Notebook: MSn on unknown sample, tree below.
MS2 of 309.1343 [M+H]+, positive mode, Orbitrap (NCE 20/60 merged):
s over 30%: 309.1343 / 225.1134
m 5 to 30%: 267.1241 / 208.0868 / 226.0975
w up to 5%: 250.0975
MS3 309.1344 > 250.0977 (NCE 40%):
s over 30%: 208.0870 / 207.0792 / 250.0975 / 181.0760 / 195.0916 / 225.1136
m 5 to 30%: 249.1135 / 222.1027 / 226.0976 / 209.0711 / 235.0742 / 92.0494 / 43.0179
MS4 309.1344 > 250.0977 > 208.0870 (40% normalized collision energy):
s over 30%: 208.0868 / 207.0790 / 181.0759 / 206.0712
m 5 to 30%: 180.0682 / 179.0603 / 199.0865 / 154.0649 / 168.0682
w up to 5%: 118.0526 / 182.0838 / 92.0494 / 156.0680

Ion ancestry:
C17H17N4O2+ -(C2H5NO)-> C15H12N3O+ -(C2H2O)-> C13H10N3+
Formula: C17H16N4O2
Smiles: CC(=O)Nc1cc(NC(C)=O)cc(-c2nc3ccccc3[nH]2)c1
